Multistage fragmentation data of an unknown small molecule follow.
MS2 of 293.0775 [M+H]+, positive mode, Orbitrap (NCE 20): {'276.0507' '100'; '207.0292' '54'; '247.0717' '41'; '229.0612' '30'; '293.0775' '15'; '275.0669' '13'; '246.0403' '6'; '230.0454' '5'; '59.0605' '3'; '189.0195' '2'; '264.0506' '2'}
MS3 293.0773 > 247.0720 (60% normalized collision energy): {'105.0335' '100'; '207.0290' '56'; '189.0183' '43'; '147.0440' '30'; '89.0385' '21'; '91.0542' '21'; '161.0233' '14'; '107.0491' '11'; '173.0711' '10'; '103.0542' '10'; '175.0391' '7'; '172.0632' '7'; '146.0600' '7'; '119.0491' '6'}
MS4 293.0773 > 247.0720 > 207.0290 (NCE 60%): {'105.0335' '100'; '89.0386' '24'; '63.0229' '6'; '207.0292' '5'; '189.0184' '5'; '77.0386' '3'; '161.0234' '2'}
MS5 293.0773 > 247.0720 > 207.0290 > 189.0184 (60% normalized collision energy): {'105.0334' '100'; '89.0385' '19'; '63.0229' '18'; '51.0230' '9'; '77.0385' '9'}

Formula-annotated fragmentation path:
C13H13N2O6+ -(CH2O2)-> C12H11N2O4+
{"formula": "C13H12N2O6", "smiles": "NC(CNC(=O)c1cc2ccc(O)cc2oc1=O)C(=O)O", "name": "HADA"}
